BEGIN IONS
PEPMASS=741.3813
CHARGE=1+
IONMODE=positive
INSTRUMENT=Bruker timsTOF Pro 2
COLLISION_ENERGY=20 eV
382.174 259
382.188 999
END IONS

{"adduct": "[2M+Na]+", "neutral_mass": "359.1957", "formula": "C18H25N5O3", "precursor_ion": "C36H50N10NaO6+"}
